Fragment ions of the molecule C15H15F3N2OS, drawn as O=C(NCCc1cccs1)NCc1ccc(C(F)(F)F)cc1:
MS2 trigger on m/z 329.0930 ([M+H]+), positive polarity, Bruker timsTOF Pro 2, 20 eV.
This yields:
111.0266	100	C6H7S+
113.0230	5
128.0532	47	C6H10NS+
130.0490	3
159.0423	5	C8H6F3+
176.0689	4	C8H9F3N+
219.0745	20	C9H10F3N2O+
329.0936	9	C15H16F3N2OS+
